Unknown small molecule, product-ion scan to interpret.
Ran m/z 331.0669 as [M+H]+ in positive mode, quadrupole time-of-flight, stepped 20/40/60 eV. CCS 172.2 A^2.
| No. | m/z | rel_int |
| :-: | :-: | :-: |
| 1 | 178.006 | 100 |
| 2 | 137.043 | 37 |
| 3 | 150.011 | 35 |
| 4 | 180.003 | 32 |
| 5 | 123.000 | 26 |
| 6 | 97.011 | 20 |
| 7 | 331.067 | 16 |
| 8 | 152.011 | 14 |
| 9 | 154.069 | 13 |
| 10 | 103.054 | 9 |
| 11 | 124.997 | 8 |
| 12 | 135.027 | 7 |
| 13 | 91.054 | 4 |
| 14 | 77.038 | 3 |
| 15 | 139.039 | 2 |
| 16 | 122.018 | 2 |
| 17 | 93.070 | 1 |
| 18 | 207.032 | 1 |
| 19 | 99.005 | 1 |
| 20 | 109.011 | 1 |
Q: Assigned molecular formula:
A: C17H15ClN2OS
Q: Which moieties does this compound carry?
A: amide; benzene ring; indole; thiophene; aryl chloride
Q: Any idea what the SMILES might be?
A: O=C(c1[nH]c2ccccc2c1Cl)N1CC(Cc2ccsc2)C1
Q: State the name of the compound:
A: 3-chloro-2-{3-[(thiophen-3-yl)methyl]azetidine-1-carbonyl}-1H-indole
